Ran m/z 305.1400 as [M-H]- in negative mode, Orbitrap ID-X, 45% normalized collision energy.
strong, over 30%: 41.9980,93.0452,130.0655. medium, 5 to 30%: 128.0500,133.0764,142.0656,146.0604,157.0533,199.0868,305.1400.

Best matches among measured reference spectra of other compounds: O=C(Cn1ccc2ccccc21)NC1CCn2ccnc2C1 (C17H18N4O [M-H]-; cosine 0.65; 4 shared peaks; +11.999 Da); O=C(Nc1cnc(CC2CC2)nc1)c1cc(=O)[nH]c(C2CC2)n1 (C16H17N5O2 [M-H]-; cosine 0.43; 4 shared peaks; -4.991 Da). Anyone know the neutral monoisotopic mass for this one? 306.1481. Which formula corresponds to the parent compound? C18H18N4O. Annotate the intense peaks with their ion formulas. 199.0868 C12H11N2O-; 142.0656 C10H8N-; 130.0655 C9H8N-; 93.0452 C5H5N2-; 41.9980 CNO-. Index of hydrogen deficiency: 12. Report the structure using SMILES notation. O=C(Cc1c[nH]c2ccccc12)NC1CN(c2ccccn2)C1.
